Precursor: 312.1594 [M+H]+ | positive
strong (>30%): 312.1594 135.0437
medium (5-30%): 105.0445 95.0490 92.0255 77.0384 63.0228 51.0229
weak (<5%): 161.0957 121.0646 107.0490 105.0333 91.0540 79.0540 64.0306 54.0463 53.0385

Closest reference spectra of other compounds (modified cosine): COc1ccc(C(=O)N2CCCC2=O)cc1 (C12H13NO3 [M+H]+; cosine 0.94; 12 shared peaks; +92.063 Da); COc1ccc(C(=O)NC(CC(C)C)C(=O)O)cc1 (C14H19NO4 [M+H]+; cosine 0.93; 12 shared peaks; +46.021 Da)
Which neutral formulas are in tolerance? C19H21NO3 (-0.1 ppm), C11H23ClFN5O2 (-1.0 ppm), C14H30ClNS2 (+4.2 ppm); 16 CHNOPSFCl formulas within 5 ppm
From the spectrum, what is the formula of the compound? C19H21NO3
Identify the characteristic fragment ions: 135.0437 = methylenedioxybenzyl or methoxybenzoyl; 77.0384 = phenyl
What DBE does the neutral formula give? 10
Structure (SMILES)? COc1ccc(C2CCN(C(=O)c3ccccc3OC)C2)cc1
Instrument: Orbitrap ID-X, MSn scans merged into one pseudo-MS2
CE: stepped or merged NCE 20/30/40/60
